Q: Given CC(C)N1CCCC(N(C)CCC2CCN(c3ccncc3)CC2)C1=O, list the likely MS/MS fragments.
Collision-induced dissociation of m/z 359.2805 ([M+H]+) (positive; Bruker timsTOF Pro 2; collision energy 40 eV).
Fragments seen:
{"ions": [[107.061, 0.03], [112.112, 0.25], [121.076, 0.03], [133.076, 0.04], [159.093, 0.03], [161.108, 0.03], [187.124, 0.05], [189.139, 1.00], [218.165, 0.04], [220.182, 0.05], [272.213, 0.29], [331.286, 0.04], [359.282, 0.28]]}
Collision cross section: 186.2
